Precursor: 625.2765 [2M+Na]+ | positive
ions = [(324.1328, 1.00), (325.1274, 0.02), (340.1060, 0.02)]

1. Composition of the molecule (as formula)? C16H19N3O3
2. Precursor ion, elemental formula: C32H38N6NaO6+
3. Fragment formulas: 324.1328 C16H19N3NaO3+
4. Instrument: Bruker timsTOF Pro 2
5. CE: 20 eV
6. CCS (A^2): 238.2
